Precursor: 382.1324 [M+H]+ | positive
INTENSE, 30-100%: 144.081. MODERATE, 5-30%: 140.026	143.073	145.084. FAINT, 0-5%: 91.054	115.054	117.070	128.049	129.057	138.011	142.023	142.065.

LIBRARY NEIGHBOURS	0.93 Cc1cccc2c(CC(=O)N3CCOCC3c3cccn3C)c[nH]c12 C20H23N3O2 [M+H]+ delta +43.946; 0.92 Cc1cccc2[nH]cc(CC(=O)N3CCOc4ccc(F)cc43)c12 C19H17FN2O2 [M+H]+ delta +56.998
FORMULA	C21H20ClN3O2
FRAGMENTS	144.081 C10H10N+, 143.073 C10H9N+, 140.026 C7H7ClN+
RDBE	13
GROUPS	amide, lactam, benzene ring, indole, aryl chloride
SMILES	Cc1ccc2c(CC(=O)NC3CCN(c4ccc(Cl)cc4)C3=O)c[nH]c2c1
INSTRUMENT	Bruker timsTOF Pro 2
COLLISION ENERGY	60 eV
CCS	195.9
